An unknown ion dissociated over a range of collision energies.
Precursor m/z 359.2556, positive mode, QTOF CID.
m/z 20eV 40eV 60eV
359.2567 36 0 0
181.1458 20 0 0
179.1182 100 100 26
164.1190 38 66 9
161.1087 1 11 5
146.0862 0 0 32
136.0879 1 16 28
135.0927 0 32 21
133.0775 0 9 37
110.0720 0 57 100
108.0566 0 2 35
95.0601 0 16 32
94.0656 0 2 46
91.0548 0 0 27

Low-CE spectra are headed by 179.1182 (C10H15N2O+); high-CE spectra are headed by 110.0720 (C5H8N3+).
{"adduct": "[M+H]+", "formula": "C19H30N6O", "smiles": "Cc1cc(N2CCC(NCC3CCCOC3c3ccnn3C)CC2)[nH]n1"}
